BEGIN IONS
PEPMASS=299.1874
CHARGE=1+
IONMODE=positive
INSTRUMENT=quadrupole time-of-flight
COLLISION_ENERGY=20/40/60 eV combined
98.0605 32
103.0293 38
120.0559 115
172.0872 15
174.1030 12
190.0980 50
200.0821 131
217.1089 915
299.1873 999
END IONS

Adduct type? [M+H]+. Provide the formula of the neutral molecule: C17H22N4O. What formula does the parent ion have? C17H23N4O+. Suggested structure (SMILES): Cc1nc(-c2ccc(NC3CCCCC3)nc2)[nH]c(=O)c1C. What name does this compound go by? 2-[6-(cyclohexylamino)pyridin-3-yl]-5,6-dimethyl-3,4-dihydropyrimidin-4-one.
